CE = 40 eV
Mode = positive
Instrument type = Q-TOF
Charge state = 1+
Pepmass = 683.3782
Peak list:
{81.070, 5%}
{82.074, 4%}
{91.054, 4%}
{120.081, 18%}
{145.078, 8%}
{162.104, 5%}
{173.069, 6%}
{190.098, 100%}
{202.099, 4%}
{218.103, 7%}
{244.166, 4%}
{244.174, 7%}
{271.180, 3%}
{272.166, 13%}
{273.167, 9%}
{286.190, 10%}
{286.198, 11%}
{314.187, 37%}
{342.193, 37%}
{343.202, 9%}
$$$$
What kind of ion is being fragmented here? [2M+H]+. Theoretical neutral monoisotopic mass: 341.1852. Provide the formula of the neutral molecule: C18H23N5O2. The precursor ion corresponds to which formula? C36H47N10O4+. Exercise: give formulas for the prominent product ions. 342.193 C18H24N5O2+; 272.166 C17H22NO2+; 218.103 C10H12N5O+; 120.081 C8H10N+; 91.054 C7H7+; 81.070 C6H9+. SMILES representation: O=C(NC1CCCC2OCCC12)C(Cc1ccccc1)n1cnnn1. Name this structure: N-(octahydro-1-benzofuran-4-yl)-3-phenyl-2-(1H-1,2,3,4-tetrazol-1-yl)propanamide.
